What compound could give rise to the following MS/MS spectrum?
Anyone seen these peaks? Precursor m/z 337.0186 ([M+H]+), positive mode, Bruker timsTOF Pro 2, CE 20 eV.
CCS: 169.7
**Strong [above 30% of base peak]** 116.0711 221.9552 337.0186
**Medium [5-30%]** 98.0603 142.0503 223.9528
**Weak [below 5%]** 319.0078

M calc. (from [M+H]+): 337.0186 - 1.0073 = 336.0113 Da
Elemental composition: C14H13BrN2O3, +1.1 ppm, RDBE 9.
Diagnostic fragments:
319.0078 C14H12BrN2O2+, loss of water (H2O)
221.9552 C9H5BrNO+, loss of C5H9NO2
142.0503 C6H8NO3+, loss of C8H6BrN
116.0711 C5H10NO2+, loss of C9H4BrNO
98.0603 C5H8NO+, loss of C9H6BrNO2
Fragmentation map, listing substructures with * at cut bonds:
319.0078 *C(=O)C1CCN(C(=O)c2c[nH]c3ccc(Br)cc23)C1
221.9552 *C(=O)c1c[nH]c2ccc(Br)cc12
142.0503 *C(=O)N1CCC(C(=O)O)C1
116.0711 *N1CCC(C(=O)O)C1
Taken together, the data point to 1-(5-bromo-1H-indole-3-carbonyl)pyrrolidine-3-carboxylic acid (C14H13BrN2O3; O=C(O)C1CCN(C(=O)c2c[nH]c3ccc(Br)cc23)C1).
